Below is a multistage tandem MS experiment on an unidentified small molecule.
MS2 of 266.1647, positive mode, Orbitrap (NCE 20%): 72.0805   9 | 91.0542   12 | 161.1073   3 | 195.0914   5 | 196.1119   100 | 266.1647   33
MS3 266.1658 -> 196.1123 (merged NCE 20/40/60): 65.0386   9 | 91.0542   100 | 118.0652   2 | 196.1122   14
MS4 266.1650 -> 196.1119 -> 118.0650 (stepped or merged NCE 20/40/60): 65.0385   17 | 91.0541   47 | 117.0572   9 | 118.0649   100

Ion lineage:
C17H20N3+ -(C3H6N2)-> C14H14N+ -(C6H6)-> C8H8N+
ADDUCT	[M+H]+
FORMULA	C17H19N3
NAME	antazoline
SMILES	c1ccc(CN(CC2=NCCN2)c2ccccc2)cc1
